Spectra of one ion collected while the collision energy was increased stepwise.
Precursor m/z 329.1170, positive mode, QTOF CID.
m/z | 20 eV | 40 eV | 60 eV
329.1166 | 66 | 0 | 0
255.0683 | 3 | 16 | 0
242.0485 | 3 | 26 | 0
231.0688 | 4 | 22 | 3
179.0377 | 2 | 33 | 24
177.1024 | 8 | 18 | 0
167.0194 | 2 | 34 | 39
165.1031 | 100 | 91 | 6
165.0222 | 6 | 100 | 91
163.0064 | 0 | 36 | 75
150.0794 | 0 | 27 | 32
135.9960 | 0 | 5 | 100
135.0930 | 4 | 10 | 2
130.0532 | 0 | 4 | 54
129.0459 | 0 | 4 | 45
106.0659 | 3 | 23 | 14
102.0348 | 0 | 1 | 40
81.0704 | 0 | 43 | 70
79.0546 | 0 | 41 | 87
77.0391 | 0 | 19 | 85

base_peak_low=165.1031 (C9H13N2O+); base_peak_high=135.9960 (C7H3ClN+)
Ionization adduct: [M+H]+
Dominant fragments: 231.0688 C13H12ClN2+, 179.0377 C9H8ClN2+, 177.1024 C10H13N2O+, 165.1031 C9H13N2O+, 165.0222 C8H6ClN2+, 163.0064 C8H4ClN2+, 135.9960 C7H3ClN+, 130.0532 C8H6N2+
Elemental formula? C17H17ClN4O
Any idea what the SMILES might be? o1c(C)nnc1C1CC12CCN(c1ccc(C#N)c(Cl)c1)CC2
State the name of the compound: 2-chloro-4-[1-(5-methyl-1,3,4-oxadiazol-2-yl)-6-azaspiro[2.5]octan-6-yl]benzonitrile
